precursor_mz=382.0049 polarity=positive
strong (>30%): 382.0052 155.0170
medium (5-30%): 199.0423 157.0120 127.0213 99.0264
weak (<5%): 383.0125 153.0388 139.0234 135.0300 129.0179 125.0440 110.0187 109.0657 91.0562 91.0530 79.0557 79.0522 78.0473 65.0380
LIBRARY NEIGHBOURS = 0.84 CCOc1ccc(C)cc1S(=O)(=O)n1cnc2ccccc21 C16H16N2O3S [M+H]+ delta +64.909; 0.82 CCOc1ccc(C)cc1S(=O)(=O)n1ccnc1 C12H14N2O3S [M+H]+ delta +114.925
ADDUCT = [M+Na]+
FORMULA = C15H15Cl2NO3S
FRAGMENTS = 199.0423 C9H11O3S+; 155.0170 C7H7O2S+; 127.0213 C6H7OS+; 109.0657 C7H9O+
SMILES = CCOc1ccc(C)cc1S(=O)(=O)Nc1cc(Cl)ccc1Cl
INSTRUMENT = Bruker timsTOF Pro 2
COLLISION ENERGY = stepped 20/40/60 eV
CCS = 260.8
